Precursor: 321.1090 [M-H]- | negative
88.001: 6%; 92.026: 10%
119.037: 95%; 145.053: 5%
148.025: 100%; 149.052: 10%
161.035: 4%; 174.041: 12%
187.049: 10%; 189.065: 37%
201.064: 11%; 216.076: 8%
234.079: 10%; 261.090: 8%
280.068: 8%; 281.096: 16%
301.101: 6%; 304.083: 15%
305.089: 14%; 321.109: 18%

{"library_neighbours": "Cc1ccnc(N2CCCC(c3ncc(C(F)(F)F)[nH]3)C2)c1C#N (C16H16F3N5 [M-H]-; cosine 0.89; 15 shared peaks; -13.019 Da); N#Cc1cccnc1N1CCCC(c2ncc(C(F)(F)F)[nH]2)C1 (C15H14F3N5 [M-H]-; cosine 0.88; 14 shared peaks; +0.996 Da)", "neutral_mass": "322.1154", "formula": "C14H13F3N6", "neutral_losses": "H3N (ammonia) to 304.083", "smiles": "N#Cc1nccnc1N1CCCC(c2ncc(C(F)(F)F)[nH]2)C1", "instrument": "Bruker timsTOF Pro 2", "collision_energy": "40 eV", "ccs": "166.8"}
